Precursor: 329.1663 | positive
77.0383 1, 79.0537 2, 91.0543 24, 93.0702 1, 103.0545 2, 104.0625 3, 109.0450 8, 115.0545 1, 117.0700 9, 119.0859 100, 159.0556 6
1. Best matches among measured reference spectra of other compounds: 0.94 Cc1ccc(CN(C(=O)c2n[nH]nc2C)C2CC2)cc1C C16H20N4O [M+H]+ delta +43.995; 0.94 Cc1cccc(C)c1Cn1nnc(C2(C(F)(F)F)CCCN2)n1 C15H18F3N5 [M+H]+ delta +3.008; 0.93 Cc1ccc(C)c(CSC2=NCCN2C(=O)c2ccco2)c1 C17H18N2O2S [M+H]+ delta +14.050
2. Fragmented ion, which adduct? [M+H]+
3. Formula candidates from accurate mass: C19H21FN2O2 (+1.0 ppm), C10H24N4O8 (-1.2 ppm), C9H19F3N8O2 (+2.2 ppm); 40 CHNOPSFCl formulas within 10 ppm
4. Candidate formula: C19H21FN2O2
5. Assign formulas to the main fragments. 159.0556 C9H7N2O+; 119.0859 C9H11+; 117.0700 C9H9+; 109.0450 C7H6F+; 104.0625 C8H8+; 91.0543 C7H7+
6. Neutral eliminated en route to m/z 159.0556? C10H15FO
7. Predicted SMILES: CCc1ccc(CNC(=O)CNC(=O)Cc2cccc(F)c2)cc1
8. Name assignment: N-[(4-ethylphenyl)methyl]-2-[2-(3-fluorophenyl)acetamido]acetamide
9. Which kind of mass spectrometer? Bruker timsTOF Pro 2
10. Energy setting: 40 eV
11. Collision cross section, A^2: 187.8
